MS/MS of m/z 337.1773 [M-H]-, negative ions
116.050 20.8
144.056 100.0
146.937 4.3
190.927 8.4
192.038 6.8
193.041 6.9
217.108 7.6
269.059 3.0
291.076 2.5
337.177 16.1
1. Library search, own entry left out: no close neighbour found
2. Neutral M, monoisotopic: 338.1855
3. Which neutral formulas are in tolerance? C18H30N2S2 (-1.4 ppm), C18H22N6O (-2.8 ppm), C15H31FN2OS2 (-4.8 ppm); 19 CHNOPSFCl formulas within 5 ppm
4. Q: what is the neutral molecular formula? C18H22N6O
5. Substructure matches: amide; benzene ring; pyrazole
6. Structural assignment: c1(C)c(C(=O)NCCn2cc(-c3ccccc3)nn2)cnn1C(C)C
7. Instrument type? Orbitrap ID-X
8. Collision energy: 15% (normalized)
